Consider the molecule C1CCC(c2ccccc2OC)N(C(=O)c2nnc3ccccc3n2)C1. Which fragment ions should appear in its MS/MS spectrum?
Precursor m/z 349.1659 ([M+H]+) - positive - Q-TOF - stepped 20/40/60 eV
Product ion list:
s [> 30 %]: m/z 91.055 102.034 121.065 349.167
m [5–30 %]: m/z 93.070 130.041 131.048 132.056 147.081 158.036 175.062 175.113 187.062 241.109
w [≤ 5 %]: m/z 146.073 160.089
Ion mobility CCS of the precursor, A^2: 178.3
